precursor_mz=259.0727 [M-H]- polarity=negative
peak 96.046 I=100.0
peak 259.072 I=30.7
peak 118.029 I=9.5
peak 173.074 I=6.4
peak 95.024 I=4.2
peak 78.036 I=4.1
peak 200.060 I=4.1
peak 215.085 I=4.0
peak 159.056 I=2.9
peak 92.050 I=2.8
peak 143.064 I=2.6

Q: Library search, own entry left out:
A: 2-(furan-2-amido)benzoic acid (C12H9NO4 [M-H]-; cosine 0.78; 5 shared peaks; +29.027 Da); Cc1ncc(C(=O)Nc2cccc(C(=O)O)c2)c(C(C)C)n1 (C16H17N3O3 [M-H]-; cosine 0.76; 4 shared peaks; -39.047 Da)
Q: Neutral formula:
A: C13H12N2O4
Q: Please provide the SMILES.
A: Cc1cc(CC(=O)Nc2cccc(C(=O)O)c2)no1
Q: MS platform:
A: Bruker timsTOF Pro 2
Q: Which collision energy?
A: 20 eV
Q: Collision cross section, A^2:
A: 168.9
